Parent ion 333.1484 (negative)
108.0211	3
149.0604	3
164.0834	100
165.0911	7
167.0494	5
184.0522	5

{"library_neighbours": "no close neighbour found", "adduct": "[M-H]-", "neutral_mass": "334.1569", "candidate_formulas": "C20H24F2S (-3.0 ppm), C14H23F5O3 (-3.2 ppm), C22H22O3 (-3.6 ppm); 24 CHNOPSFCl formulas within 5 ppm", "formula": "C22H22O3", "fragments": "184.0522 C12H8O2-; 165.0911 C10H13O2-; 164.0834 C10H12O2-", "groups": "ester; phenol; benzene ring", "smiles": "CC(C)(C)c1cc(OC(=O)Cc2cccc3ccccc23)ccc1O", "instrument": "Orbitrap ID-X", "collision_energy": "NCE 45%"}
